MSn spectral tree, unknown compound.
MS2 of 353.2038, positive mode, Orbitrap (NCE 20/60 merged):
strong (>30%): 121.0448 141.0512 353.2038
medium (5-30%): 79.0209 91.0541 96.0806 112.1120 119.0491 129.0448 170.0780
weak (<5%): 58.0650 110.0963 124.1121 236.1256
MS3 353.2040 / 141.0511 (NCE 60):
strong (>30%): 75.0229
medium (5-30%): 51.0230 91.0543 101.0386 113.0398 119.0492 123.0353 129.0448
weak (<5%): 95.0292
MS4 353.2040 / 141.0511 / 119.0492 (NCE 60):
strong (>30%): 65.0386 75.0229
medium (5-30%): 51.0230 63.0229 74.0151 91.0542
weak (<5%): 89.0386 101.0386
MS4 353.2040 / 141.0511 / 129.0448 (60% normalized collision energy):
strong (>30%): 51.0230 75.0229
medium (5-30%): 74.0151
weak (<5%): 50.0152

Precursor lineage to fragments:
C19H27F2N2O2+, minus C11H20N2O2 gives C8H7F2+
adduct	[M+H]+
formula	C19H26F2N2O2
smiles	CCN1CC2(CCN(CCc3cc(F)ccc3F)CC2)OC(C)C1=O
